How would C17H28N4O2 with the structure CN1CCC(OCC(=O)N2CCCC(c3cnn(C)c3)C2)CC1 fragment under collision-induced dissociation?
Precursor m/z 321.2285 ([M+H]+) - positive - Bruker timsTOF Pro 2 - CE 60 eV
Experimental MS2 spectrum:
mz <- c(70.066, 82.066, 83.074, 84.081, 93.046, 94.066, 95.061, 96.082, 98.097, 109.076, 147.093, 149.107)
intensity <- c(341, 94, 41, 28, 24, 27, 136, 146, 1000, 24, 32, 44)
label <- c("C4H8N+", "C5H8N+", "C5H9N+", "C5H10N+", "C5H5N2+", "C6H8N+", "C5H7N2+", "C6H10N+", "C6H12N+", "C6H9N2+", "C9H11N2+", "C9H13N2+")
